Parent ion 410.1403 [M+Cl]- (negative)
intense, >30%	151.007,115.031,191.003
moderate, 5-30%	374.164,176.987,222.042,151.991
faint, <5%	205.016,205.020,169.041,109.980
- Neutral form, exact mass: 375.1714
- Formulas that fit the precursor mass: C20H26ClN3O2 (-1.2 ppm), C13H23ClFN9O (+2.9 ppm), C18H25N5O2S (-5.3 ppm), C16H29F4NS2 (+8.4 ppm), C14H26N5O5P (+10.0 ppm); 71 CHNOPSFCl formulas within 10 ppm
- Anyone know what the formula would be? C20H26ClN3O2
- Give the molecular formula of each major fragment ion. 374.164 C20H25ClN3O2-, 151.007 C7H4ClN2-, 115.031 C7H3N2-
- Note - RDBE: 9
- Structure, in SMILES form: N#Cc1ccc(NC(=O)CCN2CCC(OC3CCCC3)CC2)cc1Cl
- Instrument: Bruker timsTOF Pro 2
- Collision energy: 60 eV
- CCS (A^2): 284.5
